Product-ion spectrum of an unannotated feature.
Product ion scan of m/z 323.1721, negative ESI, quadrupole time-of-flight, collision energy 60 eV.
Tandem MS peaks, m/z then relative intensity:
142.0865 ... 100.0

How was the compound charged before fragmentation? [M-H]-
Top-ranked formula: C15H24N4O4
Which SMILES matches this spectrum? COCCn1cc(CNC(=O)N2CCC(C(=O)O)C(C)C2)cn1
